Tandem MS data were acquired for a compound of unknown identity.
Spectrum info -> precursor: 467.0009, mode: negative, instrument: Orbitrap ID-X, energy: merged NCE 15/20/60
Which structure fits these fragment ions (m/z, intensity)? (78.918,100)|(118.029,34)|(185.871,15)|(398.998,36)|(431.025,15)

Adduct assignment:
[M+Cl]-
Uncharged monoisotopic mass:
432.0321
Which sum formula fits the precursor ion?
C19H17BrClN2O5-
Note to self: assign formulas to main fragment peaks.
431.025 C19H16BrN2O5-, 398.998 C18H12BrN2O4-, 78.918 Br-
Propose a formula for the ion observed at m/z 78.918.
Br-
Detected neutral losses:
ClH (hydrogen chloride) to 431.025
Structurally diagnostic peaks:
78.918 = bromide
Determine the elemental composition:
C19H17BrN2O5
Unsaturation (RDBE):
12
Substructures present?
amide, methoxy, carbamate, benzene ring, aryl bromide
Propose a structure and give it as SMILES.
C1CN(C(=O)OC)C(C(=O)Nc2ccc3c(c2)OCO3)c2cc(Br)ccc21
